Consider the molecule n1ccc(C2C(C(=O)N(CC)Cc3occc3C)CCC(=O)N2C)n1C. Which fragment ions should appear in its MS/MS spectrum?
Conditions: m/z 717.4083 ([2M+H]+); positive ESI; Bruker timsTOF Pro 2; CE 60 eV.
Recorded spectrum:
High, over 30%: 95.0498 [C6H7O+] 271.1081 | Mid, 5 to 30%: 124.0884 [C6H10N3+] 138.0922 [C8H12NO+] 163.0868 [C9H11N2O+] 175.0870 [C10H11N2O+] 189.0671 [C10H9N2O2+] 220.1091 [C11H14N3O2+] 243.1131 [C14H15N2O2+] 246.1237 [C13H16N3O2+] 328.1650 [C18H22N3O3+]
